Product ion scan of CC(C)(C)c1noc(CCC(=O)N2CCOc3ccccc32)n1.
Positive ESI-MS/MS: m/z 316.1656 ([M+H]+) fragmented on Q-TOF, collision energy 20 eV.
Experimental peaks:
**>30%** 181.0977	218.0817	316.1664
**5-30%** 136.0762
**<5%** 190.0871
